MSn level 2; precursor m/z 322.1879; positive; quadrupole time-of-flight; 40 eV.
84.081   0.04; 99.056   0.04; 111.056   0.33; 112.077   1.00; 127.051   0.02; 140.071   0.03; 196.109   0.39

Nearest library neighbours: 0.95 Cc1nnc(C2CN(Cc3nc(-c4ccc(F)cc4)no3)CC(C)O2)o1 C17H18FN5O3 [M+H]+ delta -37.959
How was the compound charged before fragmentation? [M+H]+
Possible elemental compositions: C15H23N5O3 (+1.7 ppm), C13H25F2N5S (+2.3 ppm), C14H28ClN3O3 (-4.0 ppm), C15H23F4N3 (-6.8 ppm), C15H26ClF2N3 (+7.1 ppm); 16 CHNOPSFCl formulas within 10 ppm
Top-ranked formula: C15H23N5O3
Top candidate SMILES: Cc1nnc(C2CN(Cc3noc(C(C)(C)C)n3)CC(C)O2)o1
